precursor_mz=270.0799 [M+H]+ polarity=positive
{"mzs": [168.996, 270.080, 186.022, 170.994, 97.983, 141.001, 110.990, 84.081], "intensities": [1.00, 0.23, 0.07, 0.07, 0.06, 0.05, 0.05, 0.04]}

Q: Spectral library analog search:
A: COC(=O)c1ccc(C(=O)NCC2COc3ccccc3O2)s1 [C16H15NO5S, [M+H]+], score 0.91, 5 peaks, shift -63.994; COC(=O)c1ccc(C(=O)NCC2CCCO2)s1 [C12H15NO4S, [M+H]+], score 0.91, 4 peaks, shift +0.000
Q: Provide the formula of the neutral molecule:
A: C12H15NO4S
Q: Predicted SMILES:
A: COC(=O)c1ccc(C(=O)NC2CCOC2C)s1
Q: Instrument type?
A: Bruker timsTOF Pro 2
Q: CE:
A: stepped 20/40/60 eV
Q: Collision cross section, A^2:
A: 158.3
